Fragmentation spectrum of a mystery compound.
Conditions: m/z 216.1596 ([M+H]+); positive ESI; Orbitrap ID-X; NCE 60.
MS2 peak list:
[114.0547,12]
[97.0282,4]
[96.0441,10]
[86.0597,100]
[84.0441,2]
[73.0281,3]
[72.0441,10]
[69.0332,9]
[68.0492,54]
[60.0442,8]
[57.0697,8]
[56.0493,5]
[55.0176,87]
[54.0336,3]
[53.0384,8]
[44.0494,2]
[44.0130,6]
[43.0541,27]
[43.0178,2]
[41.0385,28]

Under [M+H]+, neutral M equals 216.1596 - 1.0073 = 215.1523 Da.
Only C11H21NO3 satisfies the 5 ppm criterion, deviating by +0.8 ppm (RDBE 2).
Can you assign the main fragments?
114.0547 C5H8NO2+, loss of C6H14O
96.0441 C5H6NO+, loss of C6H16O2
86.0597 C4H8NO+, loss of C7H14O2
72.0441 C3H6NO+, loss of C8H16O2
69.0332 C4H5O+, loss of C7H17NO2
68.0492 C4H6N+, loss of C7H16O3
55.0176 C3H3O+, loss of C8H19NO2
43.0541 C3H7+, loss of C8H15NO3
41.0385 C3H5+, loss of C8H17NO3
Observed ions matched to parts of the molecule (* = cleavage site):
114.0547 *C(=O)CCC(=O)CN
86.0597 *CCC(=O)CN
72.0441 *CC(=O)CN
69.0332 *CCC(=O)C*
The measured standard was Hexaminolevulinate (C11H21NO3), SMILES CCCCCCOC(=O)CCC(=O)CN.
Can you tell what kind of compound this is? Carboxylic acids and derivatives / Amino acids, peptides, and analogues
